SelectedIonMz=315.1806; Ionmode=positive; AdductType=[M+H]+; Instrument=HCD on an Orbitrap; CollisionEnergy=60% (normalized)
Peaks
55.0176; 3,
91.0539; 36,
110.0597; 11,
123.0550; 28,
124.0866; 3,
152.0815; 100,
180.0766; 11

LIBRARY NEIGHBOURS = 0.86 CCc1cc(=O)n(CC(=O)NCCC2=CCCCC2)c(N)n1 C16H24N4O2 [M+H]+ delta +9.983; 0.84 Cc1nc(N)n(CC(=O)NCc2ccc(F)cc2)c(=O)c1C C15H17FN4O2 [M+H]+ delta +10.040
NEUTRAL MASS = 314.1743
FORMULA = C17H22N4O2
FRAGMENTS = 180.0766 C8H10N3O2+; 152.0815 C7H10N3O+; 123.0550 C6H7N2O+; 91.0539 C7H7+; 55.0176 C3H3O+
DIAGNOSTIC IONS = 91.0539 = benzyl/tropylium
GROUPS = amide; benzene ring; pyrimidine
SMILES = CCc1cc(=O)n(CC(=O)N(CC)Cc2ccccc2)c(N)n1
